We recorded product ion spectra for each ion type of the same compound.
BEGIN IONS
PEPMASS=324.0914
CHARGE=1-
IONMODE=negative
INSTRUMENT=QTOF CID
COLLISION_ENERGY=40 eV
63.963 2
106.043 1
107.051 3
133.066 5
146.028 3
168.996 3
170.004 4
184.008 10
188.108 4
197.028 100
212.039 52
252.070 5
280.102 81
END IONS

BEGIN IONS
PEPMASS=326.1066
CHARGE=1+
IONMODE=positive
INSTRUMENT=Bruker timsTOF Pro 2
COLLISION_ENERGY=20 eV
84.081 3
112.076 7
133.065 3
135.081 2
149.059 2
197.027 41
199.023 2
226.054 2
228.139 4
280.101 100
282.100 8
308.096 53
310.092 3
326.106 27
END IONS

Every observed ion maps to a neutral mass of 325.0987 from 324.0914 as [M-H]-, 325.0993 from 326.1066 as [M+H]+.
FORMULA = C15H19NO5S
FRAGMENTS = from the [M+H]+ precursor, 308.096 C15H18NO4S+, 280.101 C14H18NO3S+, 197.027 C9H9O3S+, 133.065 C9H9O+, 112.076 C6H10NO+
SMILES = O=C(O)C1CCCN(S(=O)(=O)c2ccc3c(c2)CCCO3)C1
NAME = (3R)-1-(3,4-dihydro-2H-1-benzopyran-6-sulfonyl)piperidine-3-carboxylic acid
